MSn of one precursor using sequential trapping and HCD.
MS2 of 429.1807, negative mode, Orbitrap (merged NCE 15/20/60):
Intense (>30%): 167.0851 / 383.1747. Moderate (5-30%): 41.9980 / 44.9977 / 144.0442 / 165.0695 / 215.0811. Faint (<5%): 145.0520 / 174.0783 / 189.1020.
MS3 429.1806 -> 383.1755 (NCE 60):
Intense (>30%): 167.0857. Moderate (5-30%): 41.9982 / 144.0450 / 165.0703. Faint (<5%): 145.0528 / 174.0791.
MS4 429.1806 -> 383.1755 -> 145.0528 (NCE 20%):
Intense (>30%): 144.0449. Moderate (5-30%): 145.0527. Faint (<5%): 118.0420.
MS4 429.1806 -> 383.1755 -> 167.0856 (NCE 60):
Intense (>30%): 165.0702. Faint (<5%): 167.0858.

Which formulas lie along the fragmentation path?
C26H25N2O4- -(CH2O2)-> C25H23N2O2- -(C16H16NO)-> C9H7NO-
C26H25N2O4- -(CH2O2)-> C25H23N2O2- -(C12H12N2O2)-> C13H11-
{"adduct": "[M+HCOO]-", "formula": "C25H24N2O2", "class": "Benzenoids > Benzene and substituted derivatives > Diphenylmethanes", "smiles": "COc1ccc2[nH]cc(CCNC(=O)C(c3ccccc3)c3ccccc3)c2c1", "name": "N-[2-(5-methoxy-1H-indol-3-yl)ethyl]-2,2-diphenylacetamide"}
